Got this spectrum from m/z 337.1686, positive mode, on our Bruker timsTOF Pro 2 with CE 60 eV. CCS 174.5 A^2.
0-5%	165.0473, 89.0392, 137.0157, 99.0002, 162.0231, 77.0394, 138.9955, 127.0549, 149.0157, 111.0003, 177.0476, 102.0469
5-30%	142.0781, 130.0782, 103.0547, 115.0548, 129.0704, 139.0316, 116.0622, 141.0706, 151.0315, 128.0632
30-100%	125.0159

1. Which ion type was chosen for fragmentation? [M+H]+
2. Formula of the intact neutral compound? C18H25ClN2O2
3. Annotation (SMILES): CNCC1CCN(C(=O)C2(c3ccccc3Cl)CCOCC2)C1
